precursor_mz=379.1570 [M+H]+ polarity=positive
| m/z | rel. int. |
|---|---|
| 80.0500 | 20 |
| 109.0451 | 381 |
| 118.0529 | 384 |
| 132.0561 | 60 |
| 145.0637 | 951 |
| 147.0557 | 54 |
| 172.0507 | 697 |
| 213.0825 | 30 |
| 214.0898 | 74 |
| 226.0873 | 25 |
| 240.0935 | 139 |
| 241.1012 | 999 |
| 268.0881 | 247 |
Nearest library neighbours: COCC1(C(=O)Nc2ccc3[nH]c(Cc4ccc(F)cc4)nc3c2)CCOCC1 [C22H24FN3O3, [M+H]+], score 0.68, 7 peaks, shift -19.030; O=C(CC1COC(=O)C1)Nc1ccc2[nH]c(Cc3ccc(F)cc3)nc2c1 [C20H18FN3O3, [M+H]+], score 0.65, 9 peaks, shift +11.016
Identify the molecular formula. C21H19FN4O2
Name: 4-cyano-N-{2-[(4-fluorophenyl)methyl]-1H-1,3-benzodiazol-5-yl}oxane-4-carboxamide
Candidate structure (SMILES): N#CC1(C(=O)Nc2ccc3[nH]c(Cc4ccc(F)cc4)nc3c2)CCOCC1
Instrument: Bruker timsTOF Pro 2
CE: 60 eV
CCS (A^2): 204.6
